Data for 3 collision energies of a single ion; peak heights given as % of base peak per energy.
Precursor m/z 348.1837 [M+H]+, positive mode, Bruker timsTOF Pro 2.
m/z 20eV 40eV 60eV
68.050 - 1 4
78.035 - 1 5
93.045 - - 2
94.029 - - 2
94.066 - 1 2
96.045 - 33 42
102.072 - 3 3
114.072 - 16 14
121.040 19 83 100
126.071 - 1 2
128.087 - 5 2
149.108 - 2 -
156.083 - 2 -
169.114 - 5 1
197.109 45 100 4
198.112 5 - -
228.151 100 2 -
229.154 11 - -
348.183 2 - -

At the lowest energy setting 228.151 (C11H19FN3O+) is the base peak; at the highest, 121.040 (C6H5N2O+) is.
1. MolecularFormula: C17H22FN5O2
2. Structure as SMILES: Cc1cc(CN2CC(F)CC2CN(C)C(=O)Nc2cccnc2)on1
